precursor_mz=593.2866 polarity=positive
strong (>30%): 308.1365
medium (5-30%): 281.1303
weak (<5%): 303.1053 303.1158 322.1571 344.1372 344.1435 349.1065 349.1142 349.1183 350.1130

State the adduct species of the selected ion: [2M+Na]+. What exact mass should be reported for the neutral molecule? 285.1477. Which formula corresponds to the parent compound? C16H19N3O2. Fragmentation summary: 308.1365 C16H19N3NaO2+. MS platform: Bruker timsTOF Pro 2. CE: 20 eV. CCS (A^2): 237.7.
